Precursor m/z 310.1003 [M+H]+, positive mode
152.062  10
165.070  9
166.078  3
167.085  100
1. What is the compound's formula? C17H15N3OS
2. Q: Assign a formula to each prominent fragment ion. 167.085 C13H11+, 165.070 C13H9+, 152.062 C12H8+
3. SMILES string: n1ncn(C)c1SCc1ccc(C(=O)c2ccccc2)cc1
4. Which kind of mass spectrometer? Orbitrap ID-X
5. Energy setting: NCE 60%
